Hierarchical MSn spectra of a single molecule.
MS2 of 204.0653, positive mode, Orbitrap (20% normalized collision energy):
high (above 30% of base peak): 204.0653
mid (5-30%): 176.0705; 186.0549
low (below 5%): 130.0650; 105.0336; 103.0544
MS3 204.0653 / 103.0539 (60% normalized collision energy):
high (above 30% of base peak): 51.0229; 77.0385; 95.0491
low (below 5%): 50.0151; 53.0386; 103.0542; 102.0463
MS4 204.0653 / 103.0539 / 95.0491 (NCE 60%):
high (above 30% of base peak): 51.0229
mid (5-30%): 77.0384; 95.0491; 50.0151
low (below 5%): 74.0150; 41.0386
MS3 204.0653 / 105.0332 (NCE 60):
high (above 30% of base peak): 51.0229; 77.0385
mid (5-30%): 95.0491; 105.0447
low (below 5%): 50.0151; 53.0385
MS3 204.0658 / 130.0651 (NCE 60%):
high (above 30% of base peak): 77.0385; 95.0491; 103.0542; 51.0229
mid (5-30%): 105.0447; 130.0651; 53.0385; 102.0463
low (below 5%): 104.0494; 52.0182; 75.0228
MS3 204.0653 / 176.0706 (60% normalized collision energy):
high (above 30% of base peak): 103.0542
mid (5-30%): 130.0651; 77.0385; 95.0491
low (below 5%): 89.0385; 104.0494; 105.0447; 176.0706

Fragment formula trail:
C11H10NO3+, minus C2H2O3 gives C9H8N+
C11H10NO3+, minus CO gives C10H10NO2+
ADDUCT: [M+H]+
FORMULA: C11H9NO3
SMILES: Cc1nc(C(=O)O)c(-c2ccccc2)o1
